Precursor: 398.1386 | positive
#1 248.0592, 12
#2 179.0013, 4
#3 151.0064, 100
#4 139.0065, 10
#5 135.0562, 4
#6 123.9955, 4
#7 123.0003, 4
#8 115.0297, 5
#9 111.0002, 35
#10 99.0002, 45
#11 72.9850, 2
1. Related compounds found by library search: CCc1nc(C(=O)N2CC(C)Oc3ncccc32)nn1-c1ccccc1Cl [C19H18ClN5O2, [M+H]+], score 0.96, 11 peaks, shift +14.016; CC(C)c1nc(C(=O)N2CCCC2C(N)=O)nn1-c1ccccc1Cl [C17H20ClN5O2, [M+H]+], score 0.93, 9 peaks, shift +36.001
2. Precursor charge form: [M+H]+
3. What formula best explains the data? C20H20ClN5O2
4. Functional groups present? amide; benzene ring; pyridine; aryl chloride
5. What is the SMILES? CCCc1nc(C(=O)N2CCOc3ncc(C)cc32)nn1-c1ccccc1Cl
6. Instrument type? Bruker timsTOF Pro 2
7. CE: 60 eV
8. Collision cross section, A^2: 198.3
